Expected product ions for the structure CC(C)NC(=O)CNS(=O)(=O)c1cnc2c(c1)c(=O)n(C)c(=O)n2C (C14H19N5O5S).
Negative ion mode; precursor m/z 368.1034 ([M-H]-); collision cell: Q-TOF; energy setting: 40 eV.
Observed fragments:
major (over 30%) at m/z 190.062 [C9H8N3O2-], 269.035 [C9H9N4O4S-].
moderate (5 to 30%) at m/z 205.073, 209.026, 237.021, 254.024 [C9H8N3O4S-], 368.103 [C14H18N5O5S-].
Collision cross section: 188.1
